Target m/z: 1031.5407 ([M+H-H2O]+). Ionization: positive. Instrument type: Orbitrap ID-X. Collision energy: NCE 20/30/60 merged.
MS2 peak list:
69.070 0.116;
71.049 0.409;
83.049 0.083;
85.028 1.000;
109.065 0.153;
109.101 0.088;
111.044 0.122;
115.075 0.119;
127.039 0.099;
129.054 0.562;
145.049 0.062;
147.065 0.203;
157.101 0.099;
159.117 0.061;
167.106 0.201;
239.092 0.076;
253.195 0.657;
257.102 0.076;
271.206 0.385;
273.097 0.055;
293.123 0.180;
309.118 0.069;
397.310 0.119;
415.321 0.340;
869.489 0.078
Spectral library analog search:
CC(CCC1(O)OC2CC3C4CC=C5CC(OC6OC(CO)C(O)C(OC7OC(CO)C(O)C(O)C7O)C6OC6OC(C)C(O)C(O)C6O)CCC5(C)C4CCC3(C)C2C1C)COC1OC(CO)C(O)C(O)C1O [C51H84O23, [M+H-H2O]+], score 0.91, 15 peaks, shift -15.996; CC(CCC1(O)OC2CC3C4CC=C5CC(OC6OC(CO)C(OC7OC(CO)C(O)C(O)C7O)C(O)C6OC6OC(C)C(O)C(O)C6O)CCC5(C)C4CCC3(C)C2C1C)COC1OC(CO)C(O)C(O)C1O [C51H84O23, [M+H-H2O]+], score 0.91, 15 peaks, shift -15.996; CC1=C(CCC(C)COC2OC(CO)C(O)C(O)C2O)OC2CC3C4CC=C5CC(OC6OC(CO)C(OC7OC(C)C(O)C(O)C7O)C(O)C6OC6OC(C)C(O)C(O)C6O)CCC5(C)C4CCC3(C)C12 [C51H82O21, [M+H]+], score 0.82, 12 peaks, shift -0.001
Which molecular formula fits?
C51H84O22
For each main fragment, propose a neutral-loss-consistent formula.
293.123 C12H21O8+; 147.065 C6H11O4+; 129.054 C6H9O3+; 85.028 C4H5O2+; 71.049 C4H7O+
Fingerprint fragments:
69.070 = prenyl cation
Metabolite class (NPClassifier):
Terpenoids; Steroids; Furostane steroids
Output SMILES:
CC(CCC1(O)OC2CC3C4CC=C5CC(OC6OC(CO)C(OC7OC(C)C(O)C(O)C7O)C(O)C6OC6OC(C)C(O)C(O)C6O)CCC5(C)C4CCC3(C)C2C1C)COC1OC(CO)C(O)C(O)C1O
